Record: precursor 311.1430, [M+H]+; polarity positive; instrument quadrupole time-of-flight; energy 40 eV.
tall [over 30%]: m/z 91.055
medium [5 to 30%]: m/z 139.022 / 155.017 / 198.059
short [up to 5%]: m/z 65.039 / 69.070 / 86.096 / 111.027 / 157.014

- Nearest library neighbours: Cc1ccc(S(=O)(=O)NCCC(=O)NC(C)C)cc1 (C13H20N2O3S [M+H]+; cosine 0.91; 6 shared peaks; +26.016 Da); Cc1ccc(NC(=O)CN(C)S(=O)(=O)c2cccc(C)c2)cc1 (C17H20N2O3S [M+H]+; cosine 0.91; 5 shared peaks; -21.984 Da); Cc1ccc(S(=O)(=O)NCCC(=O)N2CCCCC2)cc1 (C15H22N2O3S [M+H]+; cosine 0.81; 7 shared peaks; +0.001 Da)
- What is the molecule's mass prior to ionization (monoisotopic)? 310.1351
- Possible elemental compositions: C13H16F2N6O (+1.2 ppm), C15H22N2O3S (+2.0 ppm), C14H27ClO3S (-3.9 ppm), C17H20F2O3 (-7.5 ppm), C13H21F3N2OS (+9.8 ppm); 37 CHNOPSFCl formulas within 10 ppm
- Elemental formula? C15H22N2O3S
- What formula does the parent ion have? C15H23N2O3S+
- Top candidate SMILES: Cc1cccc(S(=O)(=O)NC(C)C(=O)NC2CCCC2)c1
